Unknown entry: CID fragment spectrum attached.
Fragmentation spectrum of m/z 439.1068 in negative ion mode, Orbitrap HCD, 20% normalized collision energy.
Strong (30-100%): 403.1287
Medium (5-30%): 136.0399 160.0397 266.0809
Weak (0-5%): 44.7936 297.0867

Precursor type [M+Cl]-; M(neutral) = 439.1068 - 34.9694 = 404.1374 Da.
82 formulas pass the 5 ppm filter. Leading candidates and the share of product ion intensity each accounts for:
C23H20N2O5 +0.4 ppm, 98%
C14H22F2N8S2 -0.7 ppm, 98%
C16H20N8O3S -1.3 ppm, 98%
C13H18F2N8O5 +1.4 ppm, 98%
Equal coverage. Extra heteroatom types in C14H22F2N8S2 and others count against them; C23H20N2O5 stands (+0.4 ppm, RDBE 15).
Can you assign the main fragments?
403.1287 C23H19N2O5-, loss of hydrogen chloride (ClH)
297.0867 C16H13N2O4-, loss of C7H7ClO
160.0397 C9H6NO2-, loss of C14H14ClNO3
136.0399 C7H6NO2-, loss of C16H14ClNO3
Is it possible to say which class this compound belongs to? Amino acids, peptides, and analogues
Here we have bentiromide, C23H20N2O5, whose SMILES is c1(C(=O)O)ccc(NC(=O)C(Cc2ccc(O)cc2)NC(=O)c2ccccc2)cc1.
